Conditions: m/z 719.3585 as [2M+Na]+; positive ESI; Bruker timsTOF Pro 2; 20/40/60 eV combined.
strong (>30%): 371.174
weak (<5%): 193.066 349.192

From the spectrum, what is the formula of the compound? C22H24N2O2
Structure, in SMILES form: N(CC1CCN(C(=O)c2ccc3c(c2)Cc2ccccc2-3)CC1)C(C)=O
Identify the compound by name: N-{[1-(9H-fluorene-2-carbonyl)piperidin-4-yl]methyl}acetamide
